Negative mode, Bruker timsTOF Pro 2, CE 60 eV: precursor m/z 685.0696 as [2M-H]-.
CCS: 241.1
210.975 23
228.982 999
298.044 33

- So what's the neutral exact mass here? 343.0378
- What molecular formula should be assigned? C15H15Cl2NO4
- Elemental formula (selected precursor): C30H29Cl4N2O8-
- Structure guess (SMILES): O=C(O)C1COCCN1C(=O)C1CC1c1cc(Cl)cc(Cl)c1
